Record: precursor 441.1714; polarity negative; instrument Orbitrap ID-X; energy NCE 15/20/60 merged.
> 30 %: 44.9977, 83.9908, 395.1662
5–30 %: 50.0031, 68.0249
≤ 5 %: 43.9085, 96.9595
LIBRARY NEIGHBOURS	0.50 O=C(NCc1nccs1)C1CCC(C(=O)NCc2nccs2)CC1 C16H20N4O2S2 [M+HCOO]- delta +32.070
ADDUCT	[M+HCOO]-
FORMULA	C20H24N6OS
SMILES	O=C(CN1CCC(Cn2ccnn2)CC1)NC(c1ccccc1)c1nccs1
